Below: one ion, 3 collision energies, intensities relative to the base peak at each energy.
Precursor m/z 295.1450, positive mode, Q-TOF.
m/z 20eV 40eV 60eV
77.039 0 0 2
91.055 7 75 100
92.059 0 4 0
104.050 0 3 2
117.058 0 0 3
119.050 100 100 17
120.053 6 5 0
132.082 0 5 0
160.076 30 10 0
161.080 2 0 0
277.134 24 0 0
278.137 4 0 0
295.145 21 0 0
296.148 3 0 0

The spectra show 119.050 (C8H7O+) as the strongest signal at low energy, with 91.055 (C7H7+) taking its place at high energy.
- What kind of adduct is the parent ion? [M+H]+
- Fragment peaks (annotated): 277.134 C18H17N2O+, 160.076 C10H10NO+, 119.050 C8H7O+, 91.055 C7H7+
- What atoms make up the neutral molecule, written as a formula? C18H18N2O2
- Can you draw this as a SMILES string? Cc1cccc(C(=O)NC2CCN(c3ccccc3)C2=O)c1
